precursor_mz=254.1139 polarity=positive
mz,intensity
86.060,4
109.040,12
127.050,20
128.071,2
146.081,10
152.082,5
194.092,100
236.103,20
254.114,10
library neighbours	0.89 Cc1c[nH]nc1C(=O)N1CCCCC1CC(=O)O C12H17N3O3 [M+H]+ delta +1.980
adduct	[M+H]+
neutral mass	253.1063
candidate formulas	C11H21ClFNS (-0.4 ppm), C11H15N3O4 (+1.5 ppm), C9H17F2N3OS (+2.3 ppm), C12H11N7 (-3.8 ppm), C14H14F3N (-4.8 ppm); 7 CHNOPSFCl formulas within 5 ppm
formula	C11H15N3O4
rdbe	6
smiles	C(C(=O)O)C1COCCN1C(=O)c1[nH]ncc1C
instrument	Orbitrap ID-X
collision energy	NCE 20
